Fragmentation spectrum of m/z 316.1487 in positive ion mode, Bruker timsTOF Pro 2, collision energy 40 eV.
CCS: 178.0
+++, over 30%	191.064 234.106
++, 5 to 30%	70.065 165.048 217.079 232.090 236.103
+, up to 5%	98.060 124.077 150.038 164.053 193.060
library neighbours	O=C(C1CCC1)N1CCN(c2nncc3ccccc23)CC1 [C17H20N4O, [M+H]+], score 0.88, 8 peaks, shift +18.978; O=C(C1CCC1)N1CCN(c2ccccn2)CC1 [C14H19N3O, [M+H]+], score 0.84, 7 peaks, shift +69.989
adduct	[M+H]+
formula	C17H21N3OS
smiles	Cc1cccc2nc(N3CCN(C(=O)C4CCC4)CC3)sc12
